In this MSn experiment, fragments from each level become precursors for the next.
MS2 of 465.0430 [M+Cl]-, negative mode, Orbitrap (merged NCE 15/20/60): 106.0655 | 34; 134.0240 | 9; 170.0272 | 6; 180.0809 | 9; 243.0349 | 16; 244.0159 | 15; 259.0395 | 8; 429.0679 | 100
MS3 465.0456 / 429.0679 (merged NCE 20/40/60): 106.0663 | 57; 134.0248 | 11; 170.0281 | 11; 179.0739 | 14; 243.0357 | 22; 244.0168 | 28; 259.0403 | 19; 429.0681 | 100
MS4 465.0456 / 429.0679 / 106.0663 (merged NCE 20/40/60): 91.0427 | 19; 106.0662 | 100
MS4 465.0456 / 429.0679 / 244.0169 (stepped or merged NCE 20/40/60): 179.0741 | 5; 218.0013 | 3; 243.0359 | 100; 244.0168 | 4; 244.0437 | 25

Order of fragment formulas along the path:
C21H19Cl2N2O4S-, minus ClH gives C21H18ClN2O4S-, minus C14H10ClNO4S gives C7H8N-
C21H19Cl2N2O4S-, minus ClH gives C21H18ClN2O4S-, minus C8H11NO2S gives C13H7ClNO2-
formula	C21H19ClN2O4S
smiles	c1(NS(=O)(=O)c2cc(C(=O)Nc3ccc(OC)cc3)ccc2Cl)cccc(C)c1
